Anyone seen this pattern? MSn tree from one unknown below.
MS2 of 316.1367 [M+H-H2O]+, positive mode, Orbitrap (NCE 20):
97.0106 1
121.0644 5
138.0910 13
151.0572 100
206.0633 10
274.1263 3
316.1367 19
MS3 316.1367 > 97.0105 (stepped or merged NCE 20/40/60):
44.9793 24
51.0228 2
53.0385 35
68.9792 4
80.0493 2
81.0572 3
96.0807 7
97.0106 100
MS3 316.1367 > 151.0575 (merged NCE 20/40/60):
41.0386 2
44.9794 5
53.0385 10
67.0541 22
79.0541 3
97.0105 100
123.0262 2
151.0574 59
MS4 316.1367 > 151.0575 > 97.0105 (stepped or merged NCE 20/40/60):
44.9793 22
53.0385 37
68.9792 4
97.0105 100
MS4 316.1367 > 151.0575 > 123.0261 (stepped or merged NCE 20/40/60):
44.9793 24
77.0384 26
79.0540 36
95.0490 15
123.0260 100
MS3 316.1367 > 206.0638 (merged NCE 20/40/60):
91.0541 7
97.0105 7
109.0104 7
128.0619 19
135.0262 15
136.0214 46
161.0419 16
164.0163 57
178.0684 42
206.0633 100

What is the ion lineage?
C18H22NO2S+ -(C13H17NO2)-> C5H5S+
C18H22NO2S+ -(C9H11NO2)-> C9H11S+ -(C4H6)-> C5H5S+
C18H22NO2S+ -(C9H11NO2)-> C9H11S+ -(C2H4)-> C7H7S+
C18H22NO2S+ -(C7H10O)-> C11H12NOS+
Question: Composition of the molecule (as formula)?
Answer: C18H23NO3S
Question: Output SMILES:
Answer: Cc1cc(C(O)CNC(=O)C2(c3cccs3)CCCC2)c(C)o1
